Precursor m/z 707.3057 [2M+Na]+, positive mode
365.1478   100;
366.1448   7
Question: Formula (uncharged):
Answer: C19H22N2O4
Question: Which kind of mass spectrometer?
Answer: Bruker timsTOF Pro 2
Question: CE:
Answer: 40 eV
Question: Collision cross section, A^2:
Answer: 272.2
